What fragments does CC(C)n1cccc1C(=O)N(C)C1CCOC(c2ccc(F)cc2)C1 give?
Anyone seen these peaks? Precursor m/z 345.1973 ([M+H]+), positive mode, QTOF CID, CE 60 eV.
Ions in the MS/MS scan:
High [> 30 %]: 94.0292 | Mid [5–30 %]: 109.0452, 115.0548, 133.0453, 135.0608, 136.0748, 146.0531 | Low [≤ 5 %]: 66.0342, 70.0657, 145.0453
